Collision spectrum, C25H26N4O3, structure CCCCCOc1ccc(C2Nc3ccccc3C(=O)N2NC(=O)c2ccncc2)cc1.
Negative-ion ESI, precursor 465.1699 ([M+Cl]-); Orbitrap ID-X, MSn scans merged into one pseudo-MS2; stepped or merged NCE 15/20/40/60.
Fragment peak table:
429.1933 1000 [C25H25N4O3-], 145.0404 512 [C8H5N2O-], 118.0298 503 [C7H4NO-], 222.0556 414 [C14H8NO2-], 41.9983 404 [CNO-], 162.0307 323 [C7H4N3O2-], 121.0405 237 [C6H5N2O-], 236.0585 228
223.0634 223 [C12H7N4O-], 136.0516 214 [C6H6N3O-], 237.0663 177 [C14H9N2O2-], 134.0485 150
